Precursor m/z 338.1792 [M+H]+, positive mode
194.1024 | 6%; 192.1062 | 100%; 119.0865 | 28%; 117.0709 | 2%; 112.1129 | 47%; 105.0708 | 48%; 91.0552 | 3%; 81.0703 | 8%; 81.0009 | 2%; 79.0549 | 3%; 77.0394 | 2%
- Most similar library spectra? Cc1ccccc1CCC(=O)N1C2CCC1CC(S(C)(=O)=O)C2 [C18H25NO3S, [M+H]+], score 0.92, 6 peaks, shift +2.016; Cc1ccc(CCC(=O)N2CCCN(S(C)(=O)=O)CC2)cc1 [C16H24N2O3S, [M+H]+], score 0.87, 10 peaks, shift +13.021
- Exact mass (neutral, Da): 337.1712
- Candidate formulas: C18H27NO3S (+2.3 ppm), C15H25F2NO5 (+5.5 ppm), C16H26F3NOS (+9.5 ppm); 29 CHNOPSFCl formulas within 10 ppm
- Top-ranked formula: C18H27NO3S
- Proposed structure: Cc1ccc(CCC(=O)N(C)C2CCCCC2S(C)(=O)=O)cc1
- Instrument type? Bruker timsTOF Pro 2
- Collision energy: 40 eV
- Collision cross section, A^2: 176.3
